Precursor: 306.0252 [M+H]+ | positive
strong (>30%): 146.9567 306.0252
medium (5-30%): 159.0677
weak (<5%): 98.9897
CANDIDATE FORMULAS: C14H11NO3S2 (-0.4 ppm), C10H7F3N3O3P (+0.7 ppm), C13H7NO8 (+2.5 ppm); 31 CHNOPSFCl formulas within 5 ppm
FORMULA: C14H11NO3S2
RDBE: 10
SMILES: c1ccsc1S(=O)(=O)n1c(=O)cc(C)c2ccccc21
INSTRUMENT: Orbitrap ID-X
COLLISION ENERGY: NCE 20%
